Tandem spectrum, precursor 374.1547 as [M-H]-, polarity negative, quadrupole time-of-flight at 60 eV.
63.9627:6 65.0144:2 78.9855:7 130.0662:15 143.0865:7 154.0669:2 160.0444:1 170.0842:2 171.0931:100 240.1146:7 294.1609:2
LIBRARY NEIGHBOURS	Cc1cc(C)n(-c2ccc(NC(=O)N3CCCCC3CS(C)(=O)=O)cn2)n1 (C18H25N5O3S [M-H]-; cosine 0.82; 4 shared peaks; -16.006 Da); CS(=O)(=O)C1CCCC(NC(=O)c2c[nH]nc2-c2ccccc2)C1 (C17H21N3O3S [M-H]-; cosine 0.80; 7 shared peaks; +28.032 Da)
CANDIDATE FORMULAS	C19H25N3O3S (+0.8 ppm), C11H21N9O6 (+1.3 ppm), C14H23ClFN7O2 (+9.1 ppm); 81 CHNOPSFCl formulas within 10 ppm
FORMULA	C19H25N3O3S
NAME	3-(3,4-dimethylphenyl)-N-(4-methanesulfonylcyclohexyl)-1H-pyrazole-5-carboxamide
SMILES	Cc1ccc(-c2cc(C(=O)NC3CCC(S(C)(=O)=O)CC3)[nH]n2)cc1C
